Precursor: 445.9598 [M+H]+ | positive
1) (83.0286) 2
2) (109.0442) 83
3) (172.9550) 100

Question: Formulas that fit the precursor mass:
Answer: C16H10Cl2FN3O3S2 (+0.1 ppm), C24H6Cl2FNOS (-1.3 ppm), C13H2ClF6N3O6 (-2.5 ppm), C12H8ClF3N3O6PS (+3.0 ppm); 114 CHNOPSFCl formulas within 5 ppm
Question: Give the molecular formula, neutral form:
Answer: C16H10Cl2FN3O3S2
Question: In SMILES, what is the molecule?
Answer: O=C(Nc1nnc(S(=O)(=O)Cc2ccccc2F)s1)c1ccc(Cl)cc1Cl
Question: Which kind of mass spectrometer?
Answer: Orbitrap ID-X
Question: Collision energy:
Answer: NCE 60%
